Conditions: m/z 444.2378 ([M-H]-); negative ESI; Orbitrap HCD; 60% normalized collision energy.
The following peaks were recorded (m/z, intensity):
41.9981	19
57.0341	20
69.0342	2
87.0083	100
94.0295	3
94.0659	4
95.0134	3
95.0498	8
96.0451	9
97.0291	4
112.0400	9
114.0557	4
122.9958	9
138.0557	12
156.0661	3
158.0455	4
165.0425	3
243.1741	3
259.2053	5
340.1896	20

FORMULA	C25H35NO6
SMILES	C12C=CC(C(C)=CC)C(C(O)=C3C(=O)NC(CC(C)(O)C(=O)O)C3=O)C1C(C)CC(C)C2
REPORTED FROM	Chaetomium globosum
